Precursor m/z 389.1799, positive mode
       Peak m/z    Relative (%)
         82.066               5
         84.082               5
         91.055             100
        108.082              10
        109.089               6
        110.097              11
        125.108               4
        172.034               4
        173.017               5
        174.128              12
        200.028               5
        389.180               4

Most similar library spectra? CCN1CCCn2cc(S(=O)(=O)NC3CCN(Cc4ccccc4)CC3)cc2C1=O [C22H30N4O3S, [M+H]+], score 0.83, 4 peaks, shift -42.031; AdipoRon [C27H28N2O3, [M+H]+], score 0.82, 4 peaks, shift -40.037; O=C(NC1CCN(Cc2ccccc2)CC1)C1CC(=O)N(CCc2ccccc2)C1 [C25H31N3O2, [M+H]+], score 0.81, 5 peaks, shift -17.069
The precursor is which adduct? [M+H]+
What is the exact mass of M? 388.1718
What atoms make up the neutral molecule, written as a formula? C22H26ClFN2O
Annotate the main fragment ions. 200.028 C9H8ClFNO+, 110.097 C7H12N+, 109.089 C7H11N+, 84.082 C5H10N+, 82.066 C5H8N+
Product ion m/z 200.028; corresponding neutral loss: C13H19N
What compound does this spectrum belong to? 2-({4-benzyl-4-azaspiro[2.5]octan-7-yl}amino)-2-(3-chloro-2-fluorophenyl)ethan-1-ol
Resolved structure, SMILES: OCC(NC1CCN(Cc2ccccc2)C2(CC2)C1)c1cccc(Cl)c1F
Instrument: Bruker timsTOF Pro 2
CE: 40 eV
CCS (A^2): 195.4
